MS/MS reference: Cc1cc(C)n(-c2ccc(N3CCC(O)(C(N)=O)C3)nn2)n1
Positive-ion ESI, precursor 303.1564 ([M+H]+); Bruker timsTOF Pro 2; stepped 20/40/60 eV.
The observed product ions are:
```
m=97.0769 i=3
m=134.0722 i=4
m=161.0836 i=6
m=202.1098 i=27
m=217.1098 i=3
m=230.1406 i=4
m=258.1357 i=46
m=303.1582 i=100
```
